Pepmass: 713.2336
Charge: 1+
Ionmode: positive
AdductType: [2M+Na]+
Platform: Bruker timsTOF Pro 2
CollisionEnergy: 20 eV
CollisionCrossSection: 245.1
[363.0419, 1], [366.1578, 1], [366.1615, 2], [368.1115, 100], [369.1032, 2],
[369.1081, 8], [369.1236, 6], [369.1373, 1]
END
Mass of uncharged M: 345.1210
Anyone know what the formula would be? C16H21F2NO3S
